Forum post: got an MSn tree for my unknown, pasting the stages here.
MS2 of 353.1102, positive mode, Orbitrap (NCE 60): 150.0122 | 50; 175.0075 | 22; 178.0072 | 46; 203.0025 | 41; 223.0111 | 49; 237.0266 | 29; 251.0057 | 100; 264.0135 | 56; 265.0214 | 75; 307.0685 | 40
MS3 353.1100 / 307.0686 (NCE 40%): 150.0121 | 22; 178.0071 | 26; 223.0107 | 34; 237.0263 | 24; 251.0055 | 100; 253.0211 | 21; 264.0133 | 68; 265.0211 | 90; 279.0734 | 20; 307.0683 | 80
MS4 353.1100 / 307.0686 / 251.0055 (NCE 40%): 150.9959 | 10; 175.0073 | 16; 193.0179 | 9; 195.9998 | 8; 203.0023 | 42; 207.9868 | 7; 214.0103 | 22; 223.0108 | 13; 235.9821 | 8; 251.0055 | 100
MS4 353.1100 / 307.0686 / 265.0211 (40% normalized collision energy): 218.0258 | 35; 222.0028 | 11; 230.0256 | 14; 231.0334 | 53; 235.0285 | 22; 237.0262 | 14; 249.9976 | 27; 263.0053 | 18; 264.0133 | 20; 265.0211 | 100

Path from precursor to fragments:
C15H21N4O2S2+, minus C2H6O gives C13H15N4OS2+, minus C4H8 gives C9H7N4OS2+
C15H21N4O2S2+, minus C2H6O gives C13H15N4OS2+, minus C3H6 gives C10H9N4OS2+
adduct: [M+H]+
formula: C15H20N4O2S2
smiles: CCCCN1CNc2c(C(=O)OCC)sc3nc(SC)nc1c23
name: ethyl 5-butyl-7-(methylsulfanyl)-4,5-dihydro-3H-1-thia-3,5,6,8-tetraazaacenaphthylene-2-carboxylate
